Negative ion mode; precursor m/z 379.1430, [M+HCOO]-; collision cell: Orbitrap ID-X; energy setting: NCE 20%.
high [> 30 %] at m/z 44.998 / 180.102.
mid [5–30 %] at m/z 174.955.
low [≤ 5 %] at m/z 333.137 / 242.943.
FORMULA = C18H23ClN2O2
RDBE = 8
SMILES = Cc1ccc(N2CC(C(=O)NC3CCCCC3)CC2=O)cc1Cl
